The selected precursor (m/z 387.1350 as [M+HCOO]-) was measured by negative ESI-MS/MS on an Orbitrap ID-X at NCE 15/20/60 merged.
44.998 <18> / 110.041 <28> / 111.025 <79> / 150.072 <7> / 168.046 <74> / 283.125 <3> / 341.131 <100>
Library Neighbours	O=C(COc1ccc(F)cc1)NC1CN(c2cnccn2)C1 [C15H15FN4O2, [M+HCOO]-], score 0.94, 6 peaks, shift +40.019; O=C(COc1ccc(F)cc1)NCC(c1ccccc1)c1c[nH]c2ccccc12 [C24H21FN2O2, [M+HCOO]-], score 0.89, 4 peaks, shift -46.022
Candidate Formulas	C14H28ClO5P (+1.5 ppm), C9H20ClF5N6 (+2.9 ppm), C19H19FN2O3 (-3.4 ppm); 35 CHNOPSFCl formulas within 5 ppm
Formula	C19H19FN2O3
Neutral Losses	CH2O2 (formic acid from the adduct) to 341.131
Smiles	O=C(COc1ccc(F)cc1)NC1CCC(=O)NC1c1ccccc1
